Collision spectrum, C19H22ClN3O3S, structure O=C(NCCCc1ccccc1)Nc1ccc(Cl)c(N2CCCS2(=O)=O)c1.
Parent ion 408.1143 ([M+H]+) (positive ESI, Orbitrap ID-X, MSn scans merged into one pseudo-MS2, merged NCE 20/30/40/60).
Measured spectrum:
abundant, above 30% of base peak: 91.054 [C7H7+] 136.112 [C9H14N+]
less abundant, 5-30%: 155.037 [C7H8ClN2+] 65.038 408.115 [C19H23ClN3O3S+] 119.086 [C9H11+] 247.030 [C9H12ClN2O2S+]
low abundance, below 5%: 181.017 [C8H6ClN2O+] 145.076 [C9H9N2+] 63.023
